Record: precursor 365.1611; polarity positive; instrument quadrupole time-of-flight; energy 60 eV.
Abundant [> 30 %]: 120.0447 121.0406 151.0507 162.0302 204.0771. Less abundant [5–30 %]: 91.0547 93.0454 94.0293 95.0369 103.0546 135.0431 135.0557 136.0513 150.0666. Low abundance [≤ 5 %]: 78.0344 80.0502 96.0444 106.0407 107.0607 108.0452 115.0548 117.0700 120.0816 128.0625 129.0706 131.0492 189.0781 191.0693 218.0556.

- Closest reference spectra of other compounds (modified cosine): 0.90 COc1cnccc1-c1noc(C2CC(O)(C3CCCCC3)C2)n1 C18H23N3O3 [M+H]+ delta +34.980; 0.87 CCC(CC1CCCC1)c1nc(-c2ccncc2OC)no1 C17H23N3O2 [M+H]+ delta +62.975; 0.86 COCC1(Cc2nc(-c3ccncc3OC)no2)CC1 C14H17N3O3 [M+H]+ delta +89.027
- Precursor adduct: [M+H]+
- Monoisotopic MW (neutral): 364.1535
- Formula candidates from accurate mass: C20H20N4O3 (+0.8 ppm), C13H26F2O9 (-1.8 ppm), C17H27ClF2N2S (-3.7 ppm), C8H17F5N10O (+8.6 ppm); 81 CHNOPSFCl formulas within 10 ppm
- Which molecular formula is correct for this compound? C20H20N4O3
- Assigned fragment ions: 204.0771 C10H10N3O2+; 162.0302 C7H4N3O2+; 151.0507 C7H7N2O2+; 150.0666 C7H8N3O+; 136.0513 C6H6N3O+; 121.0406 C6H5N2O+; 103.0546 C8H7+; 93.0454 C5H5N2+
- Loss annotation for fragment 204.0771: C10H11NO
- SMILES: COc1cnccc1-c1noc(C2CCC(=O)N(C)C2c2ccccc2)n1
